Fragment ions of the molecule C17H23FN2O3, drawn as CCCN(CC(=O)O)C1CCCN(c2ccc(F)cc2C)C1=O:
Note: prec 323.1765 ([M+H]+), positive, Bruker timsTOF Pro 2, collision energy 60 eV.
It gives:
mz,intensity
80.049,11
82.065,56
96.081,19
109.045,51
135.048,18
136.056,64
138.072,19
148.056,26
150.072,13
161.064,18
162.071,17
163.079,12
176.088,40
178.103,100
190.103,14
206.098,31
